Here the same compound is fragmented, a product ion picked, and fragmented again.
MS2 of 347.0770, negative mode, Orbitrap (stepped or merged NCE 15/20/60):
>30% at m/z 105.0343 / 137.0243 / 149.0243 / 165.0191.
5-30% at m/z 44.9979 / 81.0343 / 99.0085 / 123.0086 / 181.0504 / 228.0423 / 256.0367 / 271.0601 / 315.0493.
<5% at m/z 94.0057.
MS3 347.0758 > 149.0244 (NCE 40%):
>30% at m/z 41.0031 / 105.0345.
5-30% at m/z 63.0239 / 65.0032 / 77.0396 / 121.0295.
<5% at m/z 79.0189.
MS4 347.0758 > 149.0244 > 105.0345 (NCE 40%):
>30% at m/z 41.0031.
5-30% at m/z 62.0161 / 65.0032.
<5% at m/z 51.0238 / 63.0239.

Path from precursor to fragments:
C17H15O8- -(C9H10O5)-> C8H5O3- -(CO2)-> C7H5O-
1. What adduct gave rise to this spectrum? [M-H]-
2. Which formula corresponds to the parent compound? C17H16O8
3. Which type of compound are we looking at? Diphenylethers
4. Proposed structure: COC(=O)c1c(O)cc(C)cc1Oc1c(OC)cc(O)cc1C(=O)O
